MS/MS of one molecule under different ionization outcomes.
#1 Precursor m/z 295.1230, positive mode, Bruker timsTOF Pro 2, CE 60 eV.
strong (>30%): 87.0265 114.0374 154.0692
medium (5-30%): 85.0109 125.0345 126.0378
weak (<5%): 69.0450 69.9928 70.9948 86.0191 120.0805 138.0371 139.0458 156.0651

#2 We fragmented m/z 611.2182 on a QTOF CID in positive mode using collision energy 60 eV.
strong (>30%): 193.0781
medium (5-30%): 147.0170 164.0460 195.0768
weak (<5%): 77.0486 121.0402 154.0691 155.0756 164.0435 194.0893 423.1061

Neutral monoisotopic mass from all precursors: 294.1157 from 295.1230 as [M+H]+, 294.1145 from 611.2182 as [2M+Na]+.
Formula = C13H18N4O2S
Fragments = from the [2M+Na]+ precursor, 193.0781 C8H14N2NaS+, 154.0691 C8H12NS+, 147.0170 C5H4N2NaO2+
Name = 1-[2-(4,5-dimethyl-1,3-thiazol-2-yl)propan-2-yl]-3-(5-methyl-1,2-oxazol-3-yl)urea
Smiles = Cc1sc(C(C)(C)NC(=O)Nc2cc(C)on2)nc1C
